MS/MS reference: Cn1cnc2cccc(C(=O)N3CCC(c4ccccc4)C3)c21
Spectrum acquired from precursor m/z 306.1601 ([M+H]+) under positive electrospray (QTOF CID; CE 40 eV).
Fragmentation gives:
91.055 -- 9.4 <C7H7+>, 92.051 -- 2.6, 116.063 -- 2.1 <C9H8+>, 117.046 -- 2.3 <C7H5N2+>, 129.071 -- 2.8 <C10H9+>, 131.061 -- 23.4 <C8H7N2+>, 131.086 -- 9.4 <C10H11+>, 133.077 -- 11.1 <C8H9N2+>, 143.061 -- 3.6 <C9H7N2+>, 145.040 -- 13.8 <C8H5N2O+>, 159.056 -- 42.6 <C9H7N2O+>, 161.072 -- 11.0 <C9H9N2O+>, 188.083 -- 4.6 <C10H10N3O+>, 306.161 -- 100.0 <C19H20N3O+>
